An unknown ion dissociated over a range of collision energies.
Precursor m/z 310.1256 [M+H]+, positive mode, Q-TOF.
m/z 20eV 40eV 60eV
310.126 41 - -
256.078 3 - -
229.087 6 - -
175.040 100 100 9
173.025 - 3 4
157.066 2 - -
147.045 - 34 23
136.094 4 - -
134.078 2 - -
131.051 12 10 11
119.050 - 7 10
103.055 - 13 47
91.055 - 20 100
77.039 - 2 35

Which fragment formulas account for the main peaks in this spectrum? 175.040 C10H7O3+; 77.039 C6H5+
So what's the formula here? C16H17F2NO3
What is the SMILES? O=C(O)c1oc2ccccc2c1CN(CC(F)F)C1CCC1
Compound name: 3-{[cyclobutyl(2,2-difluoroethyl)amino]methyl}-1-benzofuran-2-carboxylic acid
